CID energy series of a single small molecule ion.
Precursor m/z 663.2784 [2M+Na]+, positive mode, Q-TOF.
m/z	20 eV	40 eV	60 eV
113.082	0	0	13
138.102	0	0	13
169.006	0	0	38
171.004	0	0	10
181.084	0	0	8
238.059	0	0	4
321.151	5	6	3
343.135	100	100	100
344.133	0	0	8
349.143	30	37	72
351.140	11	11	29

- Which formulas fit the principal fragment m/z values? 169.006 C9H3FNaO+, 113.082 C4H9N4+
- Which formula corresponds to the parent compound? C16H18F2N4O
- Output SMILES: Cn1cnnc1CNC(=O)C1(c2ccc(F)cc2F)CCCC1
